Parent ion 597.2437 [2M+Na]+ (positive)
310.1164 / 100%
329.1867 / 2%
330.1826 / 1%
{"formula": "C15H17N3O3", "instrument": "Bruker timsTOF Pro 2", "collision_energy": "20 eV", "ccs": "237.3"}
